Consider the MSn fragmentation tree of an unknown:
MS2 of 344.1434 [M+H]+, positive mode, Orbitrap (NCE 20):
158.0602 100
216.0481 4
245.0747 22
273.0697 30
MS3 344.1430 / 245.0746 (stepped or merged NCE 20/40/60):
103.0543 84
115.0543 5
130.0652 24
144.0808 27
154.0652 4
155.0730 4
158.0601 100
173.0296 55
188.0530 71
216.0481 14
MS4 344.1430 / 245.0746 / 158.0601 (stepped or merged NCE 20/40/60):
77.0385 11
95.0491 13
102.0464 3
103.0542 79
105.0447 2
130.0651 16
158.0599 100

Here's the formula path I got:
C18H22N3O2S+, minus C5H9NO gives C13H13N2OS+, minus C3H5NS gives C10H8NO+
1. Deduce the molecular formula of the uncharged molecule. C18H21N3O2S
2. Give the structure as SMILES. Cc1cccc2cc(C(=O)N3CSCC3C(=O)NCC3CC3)[nH]c12
